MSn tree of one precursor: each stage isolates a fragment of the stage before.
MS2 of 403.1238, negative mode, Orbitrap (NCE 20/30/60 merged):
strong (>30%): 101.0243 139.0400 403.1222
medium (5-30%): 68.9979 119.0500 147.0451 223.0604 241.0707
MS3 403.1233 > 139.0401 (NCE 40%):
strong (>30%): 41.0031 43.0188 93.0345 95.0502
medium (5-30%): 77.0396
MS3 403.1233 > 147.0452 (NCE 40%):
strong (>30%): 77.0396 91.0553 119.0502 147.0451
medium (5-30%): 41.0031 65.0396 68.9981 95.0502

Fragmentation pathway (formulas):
C17H23O11- -(C10H16O8)-> C7H7O3-
C17H23O11- -(C8H16O9)-> C9H7O2-
adduct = [M-H]-
formula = C17H24O11
name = 11-Methylforsythide
smiles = C1(O)C(O)C(CO)OC(OC2OC=C(C(=O)OC)C3CCC(C(=O)O)C23)C1O
